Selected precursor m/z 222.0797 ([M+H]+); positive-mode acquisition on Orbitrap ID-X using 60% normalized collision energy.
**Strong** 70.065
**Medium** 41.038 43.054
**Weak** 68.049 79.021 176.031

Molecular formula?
C8H15NO4S
Any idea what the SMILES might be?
CCCS(=O)(=O)N1CCCC1C(=O)O
Substance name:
1-(propane-1-sulfonyl)pyrrolidine-2-carboxylic acid
